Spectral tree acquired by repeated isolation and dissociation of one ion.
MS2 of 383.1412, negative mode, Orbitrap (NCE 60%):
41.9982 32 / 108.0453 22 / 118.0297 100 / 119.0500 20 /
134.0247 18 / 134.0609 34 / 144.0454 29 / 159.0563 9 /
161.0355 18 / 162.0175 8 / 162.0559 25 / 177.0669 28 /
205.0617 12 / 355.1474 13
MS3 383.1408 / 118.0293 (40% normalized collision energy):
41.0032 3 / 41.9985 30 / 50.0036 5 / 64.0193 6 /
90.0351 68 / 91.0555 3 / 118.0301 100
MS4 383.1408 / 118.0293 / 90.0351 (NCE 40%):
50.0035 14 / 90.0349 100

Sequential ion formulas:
C21H20FN2O4-, minus C14H16FNO3 gives C7H4NO-, minus CO gives C6H4N-
How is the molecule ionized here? [M-H]-. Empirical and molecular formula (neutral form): C21H21FN2O4. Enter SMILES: CC1Oc2c(cccc2C(=O)NC2(c3ccc(F)cc3)CCOCC2)NC1=O.
